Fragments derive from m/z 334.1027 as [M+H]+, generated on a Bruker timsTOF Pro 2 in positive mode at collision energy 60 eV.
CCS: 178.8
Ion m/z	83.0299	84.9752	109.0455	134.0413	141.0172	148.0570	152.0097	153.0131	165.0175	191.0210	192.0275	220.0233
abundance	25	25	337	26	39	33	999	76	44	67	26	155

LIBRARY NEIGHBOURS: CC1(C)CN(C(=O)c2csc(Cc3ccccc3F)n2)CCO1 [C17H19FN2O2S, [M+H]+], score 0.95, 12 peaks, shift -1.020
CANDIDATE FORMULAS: C11H11F4N7O (-2.1 ppm), C16H16FN3O2S (+2.1 ppm), C11H16F5N3OS (+6.0 ppm), C11H14F3N7S (-8.8 ppm); 71 CHNOPSFCl formulas within 10 ppm
FORMULA: C16H16FN3O2S
FRAGMENTS: 220.0233 C11H7FNOS+, 109.0455 C7H6F+
NAME: 1-{2-[(3-fluorophenyl)methyl]-1,3-thiazole-4-carbonyl}-3-methylazetidine-3-carboxamide
SMILES: CC1(C(N)=O)CN(C(=O)c2csc(Cc3cccc(F)c3)n2)C1
